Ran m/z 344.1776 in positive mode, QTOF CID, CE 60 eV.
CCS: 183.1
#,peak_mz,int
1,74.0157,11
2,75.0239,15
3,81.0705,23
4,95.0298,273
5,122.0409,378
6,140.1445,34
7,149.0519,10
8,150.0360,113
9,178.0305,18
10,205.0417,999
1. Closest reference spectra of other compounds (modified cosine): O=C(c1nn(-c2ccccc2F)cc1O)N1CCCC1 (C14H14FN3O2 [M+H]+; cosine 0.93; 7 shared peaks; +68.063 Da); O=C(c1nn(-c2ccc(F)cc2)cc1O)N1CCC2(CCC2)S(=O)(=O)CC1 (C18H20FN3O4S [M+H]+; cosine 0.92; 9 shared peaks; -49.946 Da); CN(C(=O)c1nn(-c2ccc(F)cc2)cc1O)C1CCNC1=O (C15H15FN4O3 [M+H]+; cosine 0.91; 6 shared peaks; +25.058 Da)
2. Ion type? [M+H]+
3. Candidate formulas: C14H25F4N3S (-0.6 ppm), C19H22FN3O2 (+2.1 ppm), C19H25N3OS (-4.4 ppm), C14H20F3N7 (-8.5 ppm); 46 CHNOPSFCl formulas within 10 ppm
4. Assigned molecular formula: C19H22FN3O2
5. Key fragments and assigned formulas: 205.0417 C10H6FN2O2+, 140.1445 C9H18N+, 95.0298 C6H4F+
6. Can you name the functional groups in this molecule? amide; benzene ring; pyrrolidine; pyrazole; aryl fluoride
7. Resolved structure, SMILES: CC1(C)CN(C(=O)c2nn(-c3cccc(F)c3)cc2O)C2CCCC21
